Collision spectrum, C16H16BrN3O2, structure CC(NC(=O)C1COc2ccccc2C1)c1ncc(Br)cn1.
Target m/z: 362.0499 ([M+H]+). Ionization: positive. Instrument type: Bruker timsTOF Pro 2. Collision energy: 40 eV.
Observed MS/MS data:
201.9979	25
184.9715	100
133.0652	50
105.0704	36
79.0550	3
CCS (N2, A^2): 171.8
